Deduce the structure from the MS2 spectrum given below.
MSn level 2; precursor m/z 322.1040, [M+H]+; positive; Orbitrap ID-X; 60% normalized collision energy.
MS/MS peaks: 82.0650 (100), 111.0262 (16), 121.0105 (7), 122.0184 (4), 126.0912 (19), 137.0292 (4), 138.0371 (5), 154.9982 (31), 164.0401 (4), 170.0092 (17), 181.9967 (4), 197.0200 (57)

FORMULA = C15H19N3OS2
SMILES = Cc1ccc(-c2csc(NC(=O)CCC3CCNC3)n2)s1
